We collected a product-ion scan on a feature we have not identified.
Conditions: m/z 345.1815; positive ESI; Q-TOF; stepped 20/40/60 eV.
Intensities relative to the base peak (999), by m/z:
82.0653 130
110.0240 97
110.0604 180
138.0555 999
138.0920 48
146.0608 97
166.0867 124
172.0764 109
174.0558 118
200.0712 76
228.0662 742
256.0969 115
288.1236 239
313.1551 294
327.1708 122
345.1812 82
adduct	[M+H]+
formula	C19H24N2O4
smiles	C1CCC1(C(=O)Nc1cc(C)c(C)c(C(=O)OC)c1)C(=O)NC1CC1
